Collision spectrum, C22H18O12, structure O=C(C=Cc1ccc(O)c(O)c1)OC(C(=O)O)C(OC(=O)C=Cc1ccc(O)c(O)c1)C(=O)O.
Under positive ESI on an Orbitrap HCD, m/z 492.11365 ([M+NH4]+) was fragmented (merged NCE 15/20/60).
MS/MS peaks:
<mass_to_charge>89.03834 107.04899 117.03340 135.04405 145.02846 163.03912 295.04533</mass_to_charge>
<I>60 24 93 245 153 1000 163</I>
<label>"C7H5+" "C7H7O+" "C8H5O+" "C8H7O2+" "C9H5O2+" "C9H7O3+" "C13H11O8+"</label>
